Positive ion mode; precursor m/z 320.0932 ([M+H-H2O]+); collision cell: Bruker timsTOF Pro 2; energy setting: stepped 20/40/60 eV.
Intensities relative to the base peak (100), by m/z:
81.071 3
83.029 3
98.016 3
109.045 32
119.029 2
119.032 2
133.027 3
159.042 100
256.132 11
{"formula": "C14H18F3NO3S", "groups": "alcohol, sulfonamide, benzene ring, trifluoromethyl", "smiles": "O=S(=O)(Cc1cccc(C(F)(F)F)c1)NC1CCCCC1O", "name": "N-[(1S,2S)-2-hydroxycyclohexyl]-1-[3-(trifluoromethyl)phenyl]methanesulfonamide"}
